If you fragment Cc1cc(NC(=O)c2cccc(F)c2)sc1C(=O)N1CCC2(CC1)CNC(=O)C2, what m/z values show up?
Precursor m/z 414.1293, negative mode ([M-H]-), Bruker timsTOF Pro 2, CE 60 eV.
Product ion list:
183.0599 100 <C8H11N2OS-> / 291.1047 19 / 124.0225 12 <C6H6NS-> / 110.0070 10 <C5H4NS-> / 251.0856 10 <C12H15N2O2S-> / 138.0017 9 <C6H4NOS-> / 106.0301 9 <C6H4NO-> / 414.1282 8 <C21H21FN3O3S->
Ion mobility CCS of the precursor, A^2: 208.7
